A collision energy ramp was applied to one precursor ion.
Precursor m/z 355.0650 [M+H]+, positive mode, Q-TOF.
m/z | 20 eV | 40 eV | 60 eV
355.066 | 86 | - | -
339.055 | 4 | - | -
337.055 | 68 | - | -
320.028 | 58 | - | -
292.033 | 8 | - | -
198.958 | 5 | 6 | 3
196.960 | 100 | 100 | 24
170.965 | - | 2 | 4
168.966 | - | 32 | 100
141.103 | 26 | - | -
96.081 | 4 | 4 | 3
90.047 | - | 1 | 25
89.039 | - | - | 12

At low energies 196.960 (C8H6BrO+) dominates the spectrum; 168.966 (C7H6Br+) does so at high energies.
formula	C15H19BrN2O3
smiles	Cc1c(Br)cccc1C(=O)N1CCCC(O)(CC(N)=O)C1
